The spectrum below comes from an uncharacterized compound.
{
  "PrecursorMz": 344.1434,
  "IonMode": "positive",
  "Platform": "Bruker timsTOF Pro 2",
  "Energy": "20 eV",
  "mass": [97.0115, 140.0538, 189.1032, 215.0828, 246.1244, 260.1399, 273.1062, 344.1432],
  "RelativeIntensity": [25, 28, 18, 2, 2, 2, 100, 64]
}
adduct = [M+H]+
formula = C18H21N3O2S
smiles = CN(CC(=O)Nc1cccc(N2CCCC2=O)c1)Cc1ccsc1
